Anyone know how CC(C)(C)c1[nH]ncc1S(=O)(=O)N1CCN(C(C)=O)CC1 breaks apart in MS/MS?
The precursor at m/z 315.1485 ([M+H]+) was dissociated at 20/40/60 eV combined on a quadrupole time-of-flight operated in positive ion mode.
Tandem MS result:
Large [30-100%]: 315.1489 [C13H23N4O3S+],273.1386 [C11H21N4O2S+],187.0541 [C7H11N2O2S+],125.1078 [C7H13N2+]. Medium [5-30%]: 275.1372,149.0385,139.0873,87.0916 [C4H11N2+],85.0761 [C4H9N2+],81.0448 [C4H5N2+].
